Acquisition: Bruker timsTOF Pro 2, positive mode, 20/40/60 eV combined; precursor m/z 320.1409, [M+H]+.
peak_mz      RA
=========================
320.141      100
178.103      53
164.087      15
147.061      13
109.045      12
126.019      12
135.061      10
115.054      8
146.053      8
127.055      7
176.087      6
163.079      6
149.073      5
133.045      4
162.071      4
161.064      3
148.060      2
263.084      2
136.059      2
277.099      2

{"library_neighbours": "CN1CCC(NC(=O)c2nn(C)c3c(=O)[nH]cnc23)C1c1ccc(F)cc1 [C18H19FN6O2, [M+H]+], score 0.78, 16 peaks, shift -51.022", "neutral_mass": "319.1332", "formula": "C16H18FN3O3", "precursor_ion": "C16H19FN3O3+", "fragments": "178.103 C11H13FN+, 164.087 C10H11FN+, 147.061 C10H8F+, 126.019 C5H4NO3+, 109.045 C7H6F+", "smiles": "COc1cc(C(=O)NC2CCN(C)C2c2ccc(F)cc2)on1"}
